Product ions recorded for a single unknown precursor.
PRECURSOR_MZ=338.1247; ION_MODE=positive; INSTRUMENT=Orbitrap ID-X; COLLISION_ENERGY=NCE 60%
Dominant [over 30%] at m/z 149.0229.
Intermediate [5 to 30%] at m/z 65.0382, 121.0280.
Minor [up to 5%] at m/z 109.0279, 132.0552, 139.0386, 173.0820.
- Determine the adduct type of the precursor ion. [M+H]+
- Deduce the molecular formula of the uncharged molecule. C17H15N5O3
- Which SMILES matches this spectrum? Cn1cc(-c2nccnc2CNC(=O)c2ccc3c(c2)OCO3)cn1
